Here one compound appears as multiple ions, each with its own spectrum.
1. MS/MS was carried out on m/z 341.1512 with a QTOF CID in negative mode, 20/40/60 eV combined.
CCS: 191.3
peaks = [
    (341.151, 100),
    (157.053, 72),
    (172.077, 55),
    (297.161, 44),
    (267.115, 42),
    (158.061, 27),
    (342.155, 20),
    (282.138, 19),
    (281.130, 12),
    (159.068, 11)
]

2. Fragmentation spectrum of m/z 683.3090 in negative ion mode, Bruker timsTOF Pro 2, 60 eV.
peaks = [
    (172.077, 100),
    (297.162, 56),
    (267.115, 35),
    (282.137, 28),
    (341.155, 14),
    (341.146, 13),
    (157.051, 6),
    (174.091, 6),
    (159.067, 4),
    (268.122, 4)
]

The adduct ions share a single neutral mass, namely 342.1585 from 341.1512 as [M-H]-; 342.1581 from 683.3090 as [2M-H]-.
1. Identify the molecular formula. C19H22N2O4
2. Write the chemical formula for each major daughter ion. from the [2M-H]- precursor, 297.162 C18H21N2O2-, 267.115 C16H15N2O2-, 174.091 C11H12NO-, 172.077 C11H10NO-
3. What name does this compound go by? 1-(6-methoxy-2-methylquinoline-3-amido)cyclohexane-1-carboxylic acid
4. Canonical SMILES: c12cc(OC)ccc1nc(C)c(C(=O)NC1(C(=O)O)CCCCC1)c2
